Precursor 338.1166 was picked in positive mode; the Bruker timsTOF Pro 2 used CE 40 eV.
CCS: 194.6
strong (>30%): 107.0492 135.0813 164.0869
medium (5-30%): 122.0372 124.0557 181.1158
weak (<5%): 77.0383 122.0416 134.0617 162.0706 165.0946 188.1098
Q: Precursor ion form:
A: [M+Na]+
Q: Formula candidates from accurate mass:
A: C10H20ClF2N5O2 (+0.1 ppm), C18H18FNO3 (+1.0 ppm), C16H20F3NS (+1.7 ppm), C13H24F3NS2 (-9.0 ppm), C15H22FNO3S (-9.7 ppm); 43 CHNOPSFCl formulas within 10 ppm
Q: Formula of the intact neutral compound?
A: C18H18FNO3
Q: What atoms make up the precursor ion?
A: C18H18FNNaO3+
Q: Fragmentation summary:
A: 124.0557 C7H7FN+, 107.0492 C7H7O+, 77.0383 C6H5+
Q: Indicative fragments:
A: 77.0383 = phenyl
Q: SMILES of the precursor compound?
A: CC(C)OC(=O)c1ccc(NC(=O)Cc2ccccc2F)cc1
